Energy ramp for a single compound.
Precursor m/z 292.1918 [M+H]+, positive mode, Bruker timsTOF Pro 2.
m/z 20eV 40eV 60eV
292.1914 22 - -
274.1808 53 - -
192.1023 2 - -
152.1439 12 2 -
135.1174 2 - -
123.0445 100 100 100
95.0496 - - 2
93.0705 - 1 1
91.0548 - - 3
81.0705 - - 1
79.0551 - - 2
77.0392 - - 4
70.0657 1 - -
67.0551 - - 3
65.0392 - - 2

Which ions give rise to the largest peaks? 274.1808 C17H24NO2+, 152.1439 C10H18N+, 123.0445 C7H7O2+
Molecular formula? C17H25NO3
Suggested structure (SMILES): N1(C(=O)c2c(C)coc2C)CCCC1C1CCCCC1O
